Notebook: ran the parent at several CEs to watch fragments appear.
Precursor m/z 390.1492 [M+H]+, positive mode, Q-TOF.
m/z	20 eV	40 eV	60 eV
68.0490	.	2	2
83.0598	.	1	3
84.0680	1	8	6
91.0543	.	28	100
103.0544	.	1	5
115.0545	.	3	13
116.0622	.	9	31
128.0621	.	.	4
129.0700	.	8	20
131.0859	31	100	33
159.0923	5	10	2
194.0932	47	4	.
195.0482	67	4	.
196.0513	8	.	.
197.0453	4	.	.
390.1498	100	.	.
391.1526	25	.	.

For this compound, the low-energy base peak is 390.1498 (C19H24N3O4S+) and the high-energy base peak is 91.0543 (C7H7+).
FRAGMENTS: 195.0482 C10H11O2S+; 194.0932 C9H12N3O2+; 131.0859 C10H11+; 129.0700 C10H9+; 116.0622 C9H8+; 115.0545 C9H7+; 91.0543 C7H7+
FORMULA: C19H23N3O4S
SMILES: Cc1cc(C(=O)N2CCN(S(=O)(=O)c3ccc4c(c3)CCCC4)CC2)on1
